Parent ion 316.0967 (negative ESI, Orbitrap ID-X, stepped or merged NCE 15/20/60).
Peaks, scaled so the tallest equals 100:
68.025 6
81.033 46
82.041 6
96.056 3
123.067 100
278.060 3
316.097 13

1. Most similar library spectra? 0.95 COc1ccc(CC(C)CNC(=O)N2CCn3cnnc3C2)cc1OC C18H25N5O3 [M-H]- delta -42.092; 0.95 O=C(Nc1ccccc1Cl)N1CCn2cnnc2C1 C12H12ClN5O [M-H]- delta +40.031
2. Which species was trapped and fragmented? [M-H]-
3. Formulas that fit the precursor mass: C15H16ClN5O (-1.1 ppm), C8H15F4N7S (-1.9 ppm), C18H17F2NS (-3.2 ppm), C11H17FN5O3P (-4.2 ppm); 28 CHNOPSFCl formulas within 5 ppm
4. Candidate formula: C15H16ClN5O
5. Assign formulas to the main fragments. 123.067 C5H7N4-; 81.033 C3H3N3-; 68.025 C2H2N3-
6. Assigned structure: O=C(NC1CCc2c(Cl)cccc21)N1CCn2cnnc2C1
